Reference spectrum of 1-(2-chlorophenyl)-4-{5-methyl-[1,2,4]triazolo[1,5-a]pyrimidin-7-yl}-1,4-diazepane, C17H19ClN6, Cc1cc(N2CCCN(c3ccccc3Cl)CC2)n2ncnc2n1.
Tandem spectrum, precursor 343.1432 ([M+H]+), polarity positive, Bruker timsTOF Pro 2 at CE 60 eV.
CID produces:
176.094: 0.31, 162.078: 1.00, 149.082: 0.22, 140.027: 0.32, 138.011: 0.42, 135.067: 0.22, 111.000: 0.26, 109.051: 0.83
